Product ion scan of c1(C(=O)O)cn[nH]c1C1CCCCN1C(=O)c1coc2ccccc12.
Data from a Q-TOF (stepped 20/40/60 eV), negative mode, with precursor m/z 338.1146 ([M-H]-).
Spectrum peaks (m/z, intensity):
intense:
117.035 [C8H5O-]; 294.124 [C17H16N3O2-]; 338.115 [C18H16N3O4-]
moderate:
133.029; 133.077 [C8H9N2-]; 160.040 [C9H6NO2-]; 176.083 [C9H10N3O-]
faint:
276.114 [C17H14N3O-]
CCS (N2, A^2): 177.9
